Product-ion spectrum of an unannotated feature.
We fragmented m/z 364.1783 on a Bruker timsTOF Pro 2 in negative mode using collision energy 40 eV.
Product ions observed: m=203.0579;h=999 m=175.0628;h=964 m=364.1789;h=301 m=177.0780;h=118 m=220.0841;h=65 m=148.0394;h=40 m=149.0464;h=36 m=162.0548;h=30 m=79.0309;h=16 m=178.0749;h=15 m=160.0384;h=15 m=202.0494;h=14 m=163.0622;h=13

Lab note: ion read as [M-H]-, so M = 364.1783 + 1.0073 = 365.1856 Da.
The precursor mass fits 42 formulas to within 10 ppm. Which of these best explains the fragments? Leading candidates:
C20H23N5O2 +1.1 ppm, 100%
C17H24FN5O3 -2.0 ppm, 100%
C15H24ClN9 +3.4 ppm, 100%
C19H27NO6 +4.8 ppm, 99%
C17H27N5O2S -8.1 ppm, 100%
Equally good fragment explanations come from C20H23N5O2 and C15H24ClN9. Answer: C20H23N5O2, with +1.1 ppm error and RDBE 12.
Going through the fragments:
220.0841 C9H10N5O2-, loss of C11H12
203.0579 C9H7N4O2-, loss of C11H15N
177.0780 C8H9N4O-, loss of C12H13NO
175.0628 C8H7N4O-, loss of C12H15NO
149.0464 C6H5N4O-, loss of C14H17NO
Annotation: Cn1ncc2c(=O)[nH]c(CCC(=O)NCC3CCCc4ccccc43)nc21, C20H23N5O2
